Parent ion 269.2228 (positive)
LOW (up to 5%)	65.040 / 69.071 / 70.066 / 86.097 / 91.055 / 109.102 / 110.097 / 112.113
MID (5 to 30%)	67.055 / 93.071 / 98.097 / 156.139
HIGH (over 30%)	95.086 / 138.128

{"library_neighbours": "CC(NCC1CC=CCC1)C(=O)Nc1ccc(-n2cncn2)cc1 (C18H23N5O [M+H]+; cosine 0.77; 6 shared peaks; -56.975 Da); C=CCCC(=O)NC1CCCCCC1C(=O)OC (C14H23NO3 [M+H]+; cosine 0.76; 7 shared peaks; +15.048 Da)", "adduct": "[M+H]+", "neutral_mass": "268.2151", "formula": "C15H28N2O2", "fragments": "156.139 C9H18NO+, 138.128 C9H16N+, 98.097 C6H12N+, 95.086 C7H11+, 67.055 C5H7+", "groups": "amide; alcohol; secondary amine", "smiles": "CC(NCC1CCCCC1O)C(=O)NC1CCCC1", "instrument": "Bruker timsTOF Pro 2", "collision_energy": "40 eV", "ccs": "173.7"}
